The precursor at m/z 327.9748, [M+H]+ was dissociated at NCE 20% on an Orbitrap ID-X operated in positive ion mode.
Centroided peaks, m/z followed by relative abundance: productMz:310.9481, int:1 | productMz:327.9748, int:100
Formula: C11H10BrN3O2S
Smiles: NS(=O)(=O)c1cnccc1Nc1cccc(Br)c1
